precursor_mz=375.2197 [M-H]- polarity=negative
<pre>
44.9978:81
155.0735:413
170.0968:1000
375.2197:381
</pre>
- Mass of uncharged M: 376.2263
- Which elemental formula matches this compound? C23H28N4O
- SMILES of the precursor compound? CCc1cccc2c(C3CCN(c4ncccc4C(=O)N(C)C)CC3)c[nH]c12
- Which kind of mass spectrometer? Orbitrap ID-X, MSn scans merged into one pseudo-MS2
- Collision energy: NCE 20/40/45/60 merged
